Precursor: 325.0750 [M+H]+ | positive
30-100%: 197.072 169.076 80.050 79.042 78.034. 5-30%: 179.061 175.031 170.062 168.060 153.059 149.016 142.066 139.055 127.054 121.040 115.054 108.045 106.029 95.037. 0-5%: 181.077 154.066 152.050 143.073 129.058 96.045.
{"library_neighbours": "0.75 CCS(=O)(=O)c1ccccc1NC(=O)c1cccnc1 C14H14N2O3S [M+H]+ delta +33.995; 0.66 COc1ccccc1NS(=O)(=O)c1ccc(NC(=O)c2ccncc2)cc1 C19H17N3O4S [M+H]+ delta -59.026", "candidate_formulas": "C15H16O6S (+3.0 ppm), C18H13ClN2O2 (+3.6 ppm), C9H17N4O5PS (+6.2 ppm), C8H19ClFN2O6P (+7.4 ppm); 91 CHNOPSFCl formulas within 10 ppm", "formula": "C18H13ClN2O2", "fragments": "179.061 C12H7N2+; 169.076 C11H9N2+; 139.055 C11H7+; 108.045 C6H6NO+; 106.029 C6H4NO+; 80.050 C5H6N+; 79.042 C5H5N+; 78.034 C5H4N+", "smiles": "O=C(Nc1ccc(Oc2ccccc2Cl)cc1)c1cccnc1", "instrument": "Bruker timsTOF Pro 2", "collision_energy": "60 eV", "ccs": "176.6"}
